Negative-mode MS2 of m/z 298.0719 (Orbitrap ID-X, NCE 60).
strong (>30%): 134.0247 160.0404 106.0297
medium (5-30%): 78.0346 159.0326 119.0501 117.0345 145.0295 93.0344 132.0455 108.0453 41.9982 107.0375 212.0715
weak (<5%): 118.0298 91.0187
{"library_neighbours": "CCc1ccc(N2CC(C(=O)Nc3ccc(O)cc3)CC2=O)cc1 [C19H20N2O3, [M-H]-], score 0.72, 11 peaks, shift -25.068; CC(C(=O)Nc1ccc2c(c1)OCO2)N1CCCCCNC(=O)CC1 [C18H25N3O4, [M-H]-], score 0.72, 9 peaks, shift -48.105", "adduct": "[M-H]-", "formula": "C16H13NO5", "fragments": "160.0404 C9H6NO2-, 134.0247 C7H4NO2-, 106.0297 C6H4NO-", "diagnostic_ions": "41.9982 = cyanate", "np_class": "Alkaloids / Anthranilic acid alkaloids / Anthranillic acid derivatives", "smiles": "O=C(C=Cc1ccc(O)cc1)Nc1ccc(O)cc1C(=O)O", "name": "Avenanthramide A", "reported_from": "Avena sativa"}
